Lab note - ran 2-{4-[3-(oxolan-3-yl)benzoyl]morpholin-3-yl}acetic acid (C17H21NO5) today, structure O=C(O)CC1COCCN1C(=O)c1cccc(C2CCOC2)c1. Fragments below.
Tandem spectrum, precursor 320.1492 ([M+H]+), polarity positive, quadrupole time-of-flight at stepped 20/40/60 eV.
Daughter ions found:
• 86.060(4)
• 91.054(18)
• 115.054(3)
• 117.069(2)
• 119.049(16)
• 147.081(5)
• 175.076(100)
• 260.129(4)
• 302.139(4)
• 320.149(8)
Collision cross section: 172.4
